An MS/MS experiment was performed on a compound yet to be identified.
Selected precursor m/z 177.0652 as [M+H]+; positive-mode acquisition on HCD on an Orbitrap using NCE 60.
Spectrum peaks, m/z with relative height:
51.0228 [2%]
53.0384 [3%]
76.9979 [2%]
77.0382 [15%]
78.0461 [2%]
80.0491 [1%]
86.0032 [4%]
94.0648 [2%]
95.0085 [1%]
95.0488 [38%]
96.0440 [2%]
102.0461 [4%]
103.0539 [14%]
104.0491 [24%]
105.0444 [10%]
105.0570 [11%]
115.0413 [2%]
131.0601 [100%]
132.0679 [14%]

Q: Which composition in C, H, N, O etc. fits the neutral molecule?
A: C9H8N2O2
Q: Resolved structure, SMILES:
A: O=C(O)Cc1ccc2cn[nH]c2c1
Q: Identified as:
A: 2-(1H-indazol-6-yl)acetic acid
